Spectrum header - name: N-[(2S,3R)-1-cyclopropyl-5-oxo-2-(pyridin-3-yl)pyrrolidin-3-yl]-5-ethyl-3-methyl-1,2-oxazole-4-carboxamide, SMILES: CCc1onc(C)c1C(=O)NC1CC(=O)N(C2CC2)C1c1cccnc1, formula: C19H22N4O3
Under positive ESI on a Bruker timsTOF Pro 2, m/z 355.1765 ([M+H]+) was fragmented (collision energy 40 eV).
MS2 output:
+++ (> 30 %): 118.0659 [C8H8N+] 173.1079 [C11H13N2+] 201.1030 [C12H13N2O+] | ++ (5–30 %): 117.0580 [C8H7N+] 120.0452 [C7H6NO+] 138.0557 [C7H8NO2+] 145.0768 [C9H9N2+]
Ion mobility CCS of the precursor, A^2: 194.2
